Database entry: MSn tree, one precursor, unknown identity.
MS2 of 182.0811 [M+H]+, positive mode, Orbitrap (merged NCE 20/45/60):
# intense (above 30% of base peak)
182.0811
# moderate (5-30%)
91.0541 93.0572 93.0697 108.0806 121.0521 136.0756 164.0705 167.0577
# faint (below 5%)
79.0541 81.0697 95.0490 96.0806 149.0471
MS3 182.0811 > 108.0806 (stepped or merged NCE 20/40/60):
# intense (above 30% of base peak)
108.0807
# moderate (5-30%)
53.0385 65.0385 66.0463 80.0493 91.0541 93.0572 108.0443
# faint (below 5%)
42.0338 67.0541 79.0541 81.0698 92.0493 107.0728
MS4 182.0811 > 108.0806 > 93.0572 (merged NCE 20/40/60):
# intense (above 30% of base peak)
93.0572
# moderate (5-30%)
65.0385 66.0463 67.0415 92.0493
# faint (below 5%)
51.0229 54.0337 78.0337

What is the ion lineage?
C9H12NO3+ -(C2H2O3)-> C7H10N+ -(CH3)-> C6H7N+
Formula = C9H11NO3
Smiles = CC(C)c1ccc(C(=O)O)c(=O)[nH]1
